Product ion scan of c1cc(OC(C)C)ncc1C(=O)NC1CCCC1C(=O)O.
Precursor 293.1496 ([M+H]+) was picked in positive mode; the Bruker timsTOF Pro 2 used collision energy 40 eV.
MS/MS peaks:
94.0296   6 "C5H4NO+"; 95.0501   10 "C6H7O+"; 112.0765   8 "C6H10NO+"; 122.0245   72 "C6H4NO2+"; 139.0515   12 "C6H7N2O2+"; 165.0302   100; 233.0932   7 "C12H13N2O3+"; 251.1035   26 "C12H15N2O4+"
